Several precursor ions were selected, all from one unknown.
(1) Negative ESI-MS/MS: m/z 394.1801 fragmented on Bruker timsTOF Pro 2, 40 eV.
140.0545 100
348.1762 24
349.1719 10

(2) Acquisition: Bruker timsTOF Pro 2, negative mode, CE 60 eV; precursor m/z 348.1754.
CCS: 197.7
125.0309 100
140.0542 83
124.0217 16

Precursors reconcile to 349.1819 from 394.1801 as [M+HCOO]-; 349.1827 from 348.1754 as [M-H]-.
Question: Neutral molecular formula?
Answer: C18H27N3O2S
Question: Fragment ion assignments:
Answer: from the [M-H]- precursor, 140.0542 C7H10NS-, 125.0309 C6H7NS-, 124.0217 C6H6NS-
Question: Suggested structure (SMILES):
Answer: CC(C)(C)c1csc(CNC(=O)C2CCCN(C(=O)C3CC3)C2)n1
